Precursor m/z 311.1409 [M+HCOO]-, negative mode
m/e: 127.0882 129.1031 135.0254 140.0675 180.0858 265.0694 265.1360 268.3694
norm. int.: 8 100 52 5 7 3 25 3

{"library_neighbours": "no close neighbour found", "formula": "C14H19FN2O2", "fragments": "265.1360 C14H18FN2O2-, 135.0254 C8H4FO-, 129.1031 C6H13N2O-", "rdbe": "6", "smiles": "CC(C)NC(=O)CN(C)C(=O)Cc1ccc(F)cc1", "instrument": "Bruker timsTOF Pro 2", "collision_energy": "20/40/60 eV combined", "ccs": "171.6"}
